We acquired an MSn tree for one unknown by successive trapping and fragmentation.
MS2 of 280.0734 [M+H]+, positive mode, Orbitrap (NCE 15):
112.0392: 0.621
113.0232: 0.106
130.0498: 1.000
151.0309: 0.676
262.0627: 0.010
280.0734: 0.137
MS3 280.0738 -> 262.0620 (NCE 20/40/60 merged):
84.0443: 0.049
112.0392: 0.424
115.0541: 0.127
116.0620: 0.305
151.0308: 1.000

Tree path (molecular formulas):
C14H15ClNO3+ -(H2O)-> C14H13ClNO2+
Chemical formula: C14H14ClNO3
Output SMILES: O=C(O)C1CC1C(=O)NC1CCc2c(Cl)cccc21
